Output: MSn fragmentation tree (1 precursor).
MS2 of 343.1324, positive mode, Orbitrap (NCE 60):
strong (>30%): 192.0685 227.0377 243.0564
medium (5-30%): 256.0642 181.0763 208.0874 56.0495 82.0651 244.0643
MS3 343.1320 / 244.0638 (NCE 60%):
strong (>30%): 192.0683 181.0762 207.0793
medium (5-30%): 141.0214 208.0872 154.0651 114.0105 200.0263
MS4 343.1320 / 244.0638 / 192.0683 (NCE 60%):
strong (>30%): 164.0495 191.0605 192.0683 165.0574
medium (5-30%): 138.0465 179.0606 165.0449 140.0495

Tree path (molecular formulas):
C18H20ClN4O+, minus C5H9NO gives C13H11ClN3+, minus ClH3N gives C13H8N2+
Adduct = [M+H]+
Formula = C18H19ClN4O
Class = Organoheterocyclic compounds > Benzodiazepines > Dibenzodiazepines
Smiles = C[N+]1([O-])CCN(C2=Nc3cc(Cl)ccc3Nc3ccccc32)CC1
Name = Clozapine N-oxide
